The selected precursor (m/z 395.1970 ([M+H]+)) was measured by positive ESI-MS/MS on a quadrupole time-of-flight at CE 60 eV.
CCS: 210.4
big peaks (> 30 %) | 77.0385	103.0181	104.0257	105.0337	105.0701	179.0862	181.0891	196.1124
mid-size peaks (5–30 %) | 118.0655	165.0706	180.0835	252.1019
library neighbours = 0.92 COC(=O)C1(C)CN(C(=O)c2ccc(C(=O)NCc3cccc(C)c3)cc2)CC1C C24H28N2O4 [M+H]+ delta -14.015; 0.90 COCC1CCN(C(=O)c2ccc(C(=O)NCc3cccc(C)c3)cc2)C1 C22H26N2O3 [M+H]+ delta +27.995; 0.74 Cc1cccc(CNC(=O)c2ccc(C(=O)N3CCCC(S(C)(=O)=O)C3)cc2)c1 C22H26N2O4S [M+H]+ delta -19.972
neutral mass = 394.1893
formula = C23H26N2O4
precursor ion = C23H27N2O4+
diagnostic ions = 105.0337 = benzoyl; 77.0385 = phenyl
smiles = COC(=O)C1CCCN(C(=O)c2ccc(C(=O)NCc3cccc(C)c3)cc2)C1
